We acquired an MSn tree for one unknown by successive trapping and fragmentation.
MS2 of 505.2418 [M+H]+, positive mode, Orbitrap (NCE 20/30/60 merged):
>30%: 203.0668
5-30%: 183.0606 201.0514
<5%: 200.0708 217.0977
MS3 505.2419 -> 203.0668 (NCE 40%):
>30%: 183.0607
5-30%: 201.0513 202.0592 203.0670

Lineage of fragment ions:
C29H31F2N4O2+ -(C16H22N4O2)-> C13H9F2+
formula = C29H30F2N4O2
class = Benzene and substituted derivatives / Diphenylmethanes
smiles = NC(CC(=O)N1CCN(C(c2ccc(F)cc2)c2ccc(F)cc2)CC1)C(=O)N1Cc2ccccc2C1
name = 1G244
